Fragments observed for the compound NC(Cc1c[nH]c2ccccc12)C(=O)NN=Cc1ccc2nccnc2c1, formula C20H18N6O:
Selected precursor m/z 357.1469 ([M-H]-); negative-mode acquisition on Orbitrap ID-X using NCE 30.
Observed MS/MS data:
Peak m/z:
71.025,143.061,157.077,171.068,202.098,228.089,321.088,357.147
Height:
10,48,3,100,4,9,4,5
label:
C2H3N2O-,-,C10H9N2-,C9H7N4-,C11H12N3O-,C11H10N5O-,-,C20H17N6O-
